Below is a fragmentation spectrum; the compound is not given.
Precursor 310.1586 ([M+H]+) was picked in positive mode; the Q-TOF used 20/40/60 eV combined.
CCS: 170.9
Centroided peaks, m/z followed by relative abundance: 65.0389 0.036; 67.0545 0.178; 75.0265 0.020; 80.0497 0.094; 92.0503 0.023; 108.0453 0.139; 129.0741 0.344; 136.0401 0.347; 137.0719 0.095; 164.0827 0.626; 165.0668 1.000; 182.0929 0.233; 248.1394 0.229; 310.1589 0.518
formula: C15H23N3O2S
smiles: CCSC1CCC(NC(=O)c2c(C)c(C)nn(C)c2=O)C1
name: N-[3-(ethylsulfanyl)cyclopentyl]-2,5,6-trimethyl-3-oxo-2,3-dihydropyridazine-4-carboxamide
